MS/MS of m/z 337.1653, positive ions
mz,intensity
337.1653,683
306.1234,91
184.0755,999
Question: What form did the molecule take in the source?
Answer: [M+H]+
Question: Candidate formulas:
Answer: C16H24ClF3N2 (0.0 ppm), C11H24N6O4S (+0.1 ppm), C19H28OS2 (-0.4 ppm), C19H20N4O2 (-1.8 ppm), C11H22ClFN8O (-2.6 ppm); 22 CHNOPSFCl formulas within 5 ppm
Question: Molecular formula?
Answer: C19H20N4O2
Question: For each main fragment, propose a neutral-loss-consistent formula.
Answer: 306.1234 C18H16N3O2+, 184.0755 C12H10NO+
Question: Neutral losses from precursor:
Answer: CH5N (methylamine) to 306.1234
Question: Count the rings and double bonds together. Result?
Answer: 12
Question: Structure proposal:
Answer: CCn1ccc(C(=O)N(C)Cc2cccnc2Oc2ccccc2)n1
Question: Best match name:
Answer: 1-ETHYL-N-METHYL-N-[(2-PHENOXYPYRIDIN-3-YL)METHYL]-1H-PYRAZOLE-3-CARBOXAMIDE
Question: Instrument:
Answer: Orbitrap ID-X
Question: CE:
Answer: 15% (normalized)
